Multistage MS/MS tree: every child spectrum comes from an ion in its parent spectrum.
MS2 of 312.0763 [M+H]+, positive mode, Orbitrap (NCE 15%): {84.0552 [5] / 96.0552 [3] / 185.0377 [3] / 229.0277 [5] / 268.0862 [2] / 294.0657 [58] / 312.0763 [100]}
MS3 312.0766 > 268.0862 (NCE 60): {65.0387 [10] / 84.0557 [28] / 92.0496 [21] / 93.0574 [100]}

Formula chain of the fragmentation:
C11H14N5O4S+ -(CO2)-> C10H14N5O2S+
{"formula": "C11H13N5O4S", "smiles": "Cc1ncc(S(=O)(=O)NCc2nncn2C)cc1C(=O)O"}
